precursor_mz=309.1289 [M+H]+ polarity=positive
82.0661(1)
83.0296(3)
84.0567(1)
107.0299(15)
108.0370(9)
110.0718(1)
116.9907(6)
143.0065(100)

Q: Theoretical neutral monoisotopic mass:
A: 308.1204
Q: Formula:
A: C15H18ClFN4
Q: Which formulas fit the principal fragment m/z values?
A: 143.0065 C7H5ClF+; 108.0370 C7H5F+; 107.0299 C7H4F+
Q: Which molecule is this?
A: 1-[(4-chloro-2-fluorophenyl)methyl]-4-(4-methyl-4H-1,2,4-triazol-3-yl)piperidine
Q: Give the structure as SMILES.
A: Cn1cnnc1C1CCN(Cc2ccc(Cl)cc2F)CC1
Q: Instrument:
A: Bruker timsTOF Pro 2
Q: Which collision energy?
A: 60 eV
Q: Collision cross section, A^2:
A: 169.1
